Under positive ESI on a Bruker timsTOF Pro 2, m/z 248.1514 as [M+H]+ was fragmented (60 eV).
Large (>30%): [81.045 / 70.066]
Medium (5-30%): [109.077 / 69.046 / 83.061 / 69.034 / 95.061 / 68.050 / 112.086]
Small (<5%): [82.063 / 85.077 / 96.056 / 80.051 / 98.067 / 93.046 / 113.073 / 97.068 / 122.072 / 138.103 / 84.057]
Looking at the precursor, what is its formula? C12H18N5O+. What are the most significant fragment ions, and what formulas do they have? 109.077 C6H9N2+, 81.045 C4H5N2+, 70.066 C4H8N+. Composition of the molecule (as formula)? C12H17N5O. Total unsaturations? 7. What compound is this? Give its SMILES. CC(Cn1cccn1)NCc1noc(C2CC2)n1.
